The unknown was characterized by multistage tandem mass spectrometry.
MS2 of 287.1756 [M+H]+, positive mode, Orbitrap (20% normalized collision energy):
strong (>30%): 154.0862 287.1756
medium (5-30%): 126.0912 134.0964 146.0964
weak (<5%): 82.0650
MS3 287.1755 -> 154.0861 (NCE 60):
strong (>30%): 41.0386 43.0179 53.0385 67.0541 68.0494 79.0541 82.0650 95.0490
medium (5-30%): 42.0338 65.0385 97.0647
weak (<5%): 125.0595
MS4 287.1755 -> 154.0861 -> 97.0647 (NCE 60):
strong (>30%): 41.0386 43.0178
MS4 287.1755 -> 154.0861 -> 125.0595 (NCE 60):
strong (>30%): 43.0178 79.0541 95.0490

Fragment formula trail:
C17H23N2O2+ -(C9H11N)-> C8H12NO2+ -(C2H3NO)-> C6H9O+
C17H23N2O2+ -(C9H11N)-> C8H12NO2+ -(CH3N)-> C7H9O2+
formula	C17H22N2O2
smiles	O=C(N1CCc2ccccc2C1)C12CNCC1CCOC2
name	rac-2-[(3aR,7aR)-octahydropyrano[3,4-c]pyrrole-3a-carbonyl]-1,2,3,4-tetrahydroisoquinoline
